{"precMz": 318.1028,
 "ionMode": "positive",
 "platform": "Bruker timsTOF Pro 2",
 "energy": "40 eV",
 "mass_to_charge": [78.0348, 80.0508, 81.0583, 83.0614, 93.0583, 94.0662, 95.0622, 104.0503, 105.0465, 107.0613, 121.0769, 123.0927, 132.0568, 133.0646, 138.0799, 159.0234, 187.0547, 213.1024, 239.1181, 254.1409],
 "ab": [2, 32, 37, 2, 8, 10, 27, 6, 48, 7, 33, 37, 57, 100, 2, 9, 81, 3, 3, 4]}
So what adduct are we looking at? [M+H]+. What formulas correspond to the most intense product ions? 187.0547 C7H11N2O2S+, 132.0568 C7H6N3+, 123.0927 C7H11N2+. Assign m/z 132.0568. C7H6N3+. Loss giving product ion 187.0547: C7H5N3. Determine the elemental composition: C14H15N5O2S. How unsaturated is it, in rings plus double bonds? 10. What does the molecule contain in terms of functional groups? aniline nitrogen; sulfonamide; benzene ring; pyrazole. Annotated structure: Cn1nc(C2CC2)cc1S(=O)(=O)Nc1cccc2[nH]ncc12. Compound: 3-cyclopropyl-N-(1H-indazol-4-yl)-1-methyl-1H-pyrazole-5-sulfonamide.
